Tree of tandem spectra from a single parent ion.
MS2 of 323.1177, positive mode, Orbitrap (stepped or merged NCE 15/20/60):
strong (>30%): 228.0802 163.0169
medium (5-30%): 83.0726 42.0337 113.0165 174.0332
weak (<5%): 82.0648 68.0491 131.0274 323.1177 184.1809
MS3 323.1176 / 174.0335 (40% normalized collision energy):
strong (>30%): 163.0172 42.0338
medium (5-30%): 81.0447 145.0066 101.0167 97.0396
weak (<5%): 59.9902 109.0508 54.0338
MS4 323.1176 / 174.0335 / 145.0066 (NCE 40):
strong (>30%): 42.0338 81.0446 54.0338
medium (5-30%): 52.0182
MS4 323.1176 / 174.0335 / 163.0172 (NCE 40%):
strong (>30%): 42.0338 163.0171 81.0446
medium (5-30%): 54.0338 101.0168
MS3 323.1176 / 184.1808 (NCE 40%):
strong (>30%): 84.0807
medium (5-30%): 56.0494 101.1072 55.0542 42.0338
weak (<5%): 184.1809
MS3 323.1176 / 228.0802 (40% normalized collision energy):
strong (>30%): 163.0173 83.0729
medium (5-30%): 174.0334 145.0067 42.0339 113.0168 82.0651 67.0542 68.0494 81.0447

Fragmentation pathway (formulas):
C14H19N4O3S+, minus C9H11NO gives C5H8N3O2S+, minus CH3N gives C4H5N2O2S+
C14H19N4O3S+, minus C5H5NO gives C9H14N3O2S+
ADDUCT: [M+H]+
FORMULA: C14H18N4O3S
SMILES: Cn1cnc(S(=O)(=O)N2CCCC(Oc3ccncc3)C2)c1
